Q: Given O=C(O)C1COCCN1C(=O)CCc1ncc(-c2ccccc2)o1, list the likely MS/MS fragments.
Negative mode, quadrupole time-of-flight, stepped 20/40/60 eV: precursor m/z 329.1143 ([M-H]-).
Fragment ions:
<x>329.115 285.124 216.066 198.092 172.077 154.066 144.046 130.051 121.029 102.034</x>
<y>0.13 0.27 1.00 0.03 0.22 0.11 0.31 0.11 0.02 0.08</y>
<assignment>"C17H17N2O5-" "C16H17N2O3-" "" "" "C11H10NO-" "C11H8N-" "C9H6NO-" "C5H8NO3-" "C7H5O2-" ""</assignment>
CCS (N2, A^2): 180.4
